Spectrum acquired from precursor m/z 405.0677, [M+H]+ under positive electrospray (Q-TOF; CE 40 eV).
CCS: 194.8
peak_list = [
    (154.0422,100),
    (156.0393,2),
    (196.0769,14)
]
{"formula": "C19H17ClN2O4S", "fragments": "154.0422 C8H9ClN+", "smiles": "O=c1ccc2cc(S(=O)(=O)N3CCN(c4ccc(Cl)cc4)CC3)ccc2o1"}
